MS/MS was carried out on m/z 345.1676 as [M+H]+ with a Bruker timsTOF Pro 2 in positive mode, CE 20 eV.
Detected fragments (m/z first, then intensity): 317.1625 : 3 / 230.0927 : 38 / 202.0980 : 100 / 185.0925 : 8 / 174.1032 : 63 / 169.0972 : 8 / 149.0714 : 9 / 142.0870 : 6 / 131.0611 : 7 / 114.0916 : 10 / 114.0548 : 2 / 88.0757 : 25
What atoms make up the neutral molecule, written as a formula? C16H20N6O3. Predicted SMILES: CC(NC(=O)Cn1nnc(-c2ccccc2)n1)C(=O)N1CCOCC1. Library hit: N-[1-(morpholin-4-yl)-1-oxopropan-2-yl]-2-(5-phenyl-2H-1,2,3,4-tetrazol-2-yl)acetamide.
